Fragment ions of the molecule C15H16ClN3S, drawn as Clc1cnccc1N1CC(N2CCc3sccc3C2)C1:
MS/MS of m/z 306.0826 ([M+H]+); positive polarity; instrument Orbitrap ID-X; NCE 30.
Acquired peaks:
minor (≤ 5 %): 166.0686 [C9H12NS+] 167.0370 [C8H8ClN2+] 264.0481
moderate (5–30 %): 169.0526 [C8H10ClN2+] 178.0685 [C10H12NS+]
major (> 30 %): 141.0213 [C6H6ClN2+] 152.0528 [C8H10NS+] 306.0826 [C15H17ClN3S+]
